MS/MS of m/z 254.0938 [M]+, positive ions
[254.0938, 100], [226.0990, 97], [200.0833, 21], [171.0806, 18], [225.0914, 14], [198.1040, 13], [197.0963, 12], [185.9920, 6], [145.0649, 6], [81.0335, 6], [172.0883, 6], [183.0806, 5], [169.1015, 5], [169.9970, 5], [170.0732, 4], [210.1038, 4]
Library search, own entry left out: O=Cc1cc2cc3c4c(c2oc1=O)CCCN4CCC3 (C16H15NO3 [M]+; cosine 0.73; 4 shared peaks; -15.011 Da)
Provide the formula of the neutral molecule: C16H14O3
What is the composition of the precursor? C16H14O3+
Proposed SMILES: O=C1C(=Cc2ccco2)CCCC1=Cc1ccco1
Which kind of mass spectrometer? Orbitrap ID-X
CE: NCE 20%
